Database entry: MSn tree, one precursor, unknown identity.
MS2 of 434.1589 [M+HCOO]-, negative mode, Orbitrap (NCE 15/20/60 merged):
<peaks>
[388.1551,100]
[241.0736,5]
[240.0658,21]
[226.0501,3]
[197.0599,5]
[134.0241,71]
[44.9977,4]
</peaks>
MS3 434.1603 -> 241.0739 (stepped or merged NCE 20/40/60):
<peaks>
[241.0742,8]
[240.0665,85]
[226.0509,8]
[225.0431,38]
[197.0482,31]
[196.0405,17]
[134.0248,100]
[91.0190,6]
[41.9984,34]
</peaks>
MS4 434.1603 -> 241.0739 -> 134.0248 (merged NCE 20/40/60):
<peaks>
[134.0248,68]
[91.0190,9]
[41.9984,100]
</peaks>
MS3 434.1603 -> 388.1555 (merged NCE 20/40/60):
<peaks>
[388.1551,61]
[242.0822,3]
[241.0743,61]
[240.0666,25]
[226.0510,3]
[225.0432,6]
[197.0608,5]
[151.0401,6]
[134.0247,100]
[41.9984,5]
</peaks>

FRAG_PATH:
C25H24NO6- -(C11H13O3)-> C14H11NO3- -(C7H7O)-> C7H4NO2-
C25H24NO6- -(CH2O2)-> C24H22NO4-
{"formula": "C24H23NO4", "smiles": "CCC(Oc1cccc(NC(=O)c2cccc(OC)c2)c1)C(=O)c1ccccc1", "name": "N-[3-(1-benzoylpropoxy)phenyl]-3-methoxybenzamide"}
